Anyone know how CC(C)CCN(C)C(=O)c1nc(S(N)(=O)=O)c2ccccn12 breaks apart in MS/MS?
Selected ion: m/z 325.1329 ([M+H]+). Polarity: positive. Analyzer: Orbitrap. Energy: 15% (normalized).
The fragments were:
big peaks (>30%): [124.0395 308.1068 [C14H18N3O3S+]]
mid-size peaks (5-30%): [163.0505 244.1449 [C14H18N3O+] 260.1398 325.1330 [C14H21N4O3S+]]
small peaks (<5%): [96.0445 145.0401 [C8H5N2O+] 188.0822 [C10H10N3O+]]
